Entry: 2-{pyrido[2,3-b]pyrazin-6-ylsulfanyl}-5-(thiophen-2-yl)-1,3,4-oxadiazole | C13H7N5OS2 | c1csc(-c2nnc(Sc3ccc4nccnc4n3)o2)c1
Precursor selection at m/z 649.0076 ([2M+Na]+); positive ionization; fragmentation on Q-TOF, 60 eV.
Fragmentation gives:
123.0003 9 C5H3N2S+
126.9682 12
128.9643 13
131.9893 16
135.0005 15 C6H3N2S+
150.9963 63 C6H3N2OS+
151.9906 10
226.9998 100
Collision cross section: 230.3
